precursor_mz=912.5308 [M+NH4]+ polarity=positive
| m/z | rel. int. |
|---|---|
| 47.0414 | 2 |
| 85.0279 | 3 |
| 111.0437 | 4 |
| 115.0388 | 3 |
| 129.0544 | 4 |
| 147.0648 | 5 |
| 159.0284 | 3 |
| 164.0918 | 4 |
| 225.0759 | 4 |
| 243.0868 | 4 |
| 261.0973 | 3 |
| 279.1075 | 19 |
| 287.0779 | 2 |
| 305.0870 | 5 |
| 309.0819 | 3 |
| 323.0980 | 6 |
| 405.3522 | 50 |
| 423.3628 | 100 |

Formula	C47H74O16
Rdbe	11
Name	challenge-149
Smiles	CC1OC(OC2C(O)C(C(=O)O)OC(OC3CCC4(C)C(CCC5(C)C4C=CC4=C6CC(C)(C)CC(O)C6(C)CCC45C)C3(C)C)C2OC2OCC(O)C(O)C2O)C(O)C(O)C1O
Instrument	Orbitrap ID-X
Collision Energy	NCE 15%
